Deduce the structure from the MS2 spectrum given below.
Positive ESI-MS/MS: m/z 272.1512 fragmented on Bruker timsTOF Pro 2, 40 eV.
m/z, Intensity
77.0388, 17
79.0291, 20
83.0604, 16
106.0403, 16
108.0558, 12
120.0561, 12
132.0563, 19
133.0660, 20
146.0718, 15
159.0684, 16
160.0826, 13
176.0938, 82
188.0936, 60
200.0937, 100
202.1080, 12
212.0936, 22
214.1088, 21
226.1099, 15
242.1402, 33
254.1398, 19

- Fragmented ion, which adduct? [M+H]+
- Propose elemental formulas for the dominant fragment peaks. 242.1402 C13H16N5+; 212.0936 C11H10N5+; 200.0937 C10H10N5+; 188.0936 C9H10N5+; 176.0938 C8H10N5+
- Give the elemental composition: C14H17N5O
- Which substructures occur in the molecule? alcohol, aniline nitrogen, piperidine, pyrrolidine, pyrazole
- What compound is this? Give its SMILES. Cc1ccn(-c2ccc(N3CC4CC4(CO)C3)nn2)n1
